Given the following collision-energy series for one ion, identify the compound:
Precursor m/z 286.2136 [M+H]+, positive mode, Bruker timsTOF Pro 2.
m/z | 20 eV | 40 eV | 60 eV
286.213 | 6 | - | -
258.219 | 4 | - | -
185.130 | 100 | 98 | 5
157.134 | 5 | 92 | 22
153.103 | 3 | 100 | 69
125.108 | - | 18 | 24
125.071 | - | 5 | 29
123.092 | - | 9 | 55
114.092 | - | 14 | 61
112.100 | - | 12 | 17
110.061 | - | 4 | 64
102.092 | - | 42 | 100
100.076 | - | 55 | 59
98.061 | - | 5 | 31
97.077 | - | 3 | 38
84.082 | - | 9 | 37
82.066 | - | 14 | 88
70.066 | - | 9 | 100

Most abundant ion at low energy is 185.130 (C9H17N2O2+); at high energy it is 102.092 (C5H12NO+).
{"formula": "C14H27N3O3", "smiles": "CC(C)N(C)C(=O)C(C)N1CCN(CCOC)C(=O)C1"}
